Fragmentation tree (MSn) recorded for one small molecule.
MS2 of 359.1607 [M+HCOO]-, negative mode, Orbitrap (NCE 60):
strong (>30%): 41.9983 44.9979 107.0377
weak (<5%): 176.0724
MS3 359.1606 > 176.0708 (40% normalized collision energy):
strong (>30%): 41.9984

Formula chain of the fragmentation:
C19H23N2O5- -(C9H13NO3)-> C10H10NO2-
FORMULA: C18H22N2O3
SMILES: N(CC(C)(O)c1ccccc1)C(=O)Nc1ccc(OCC)cc1
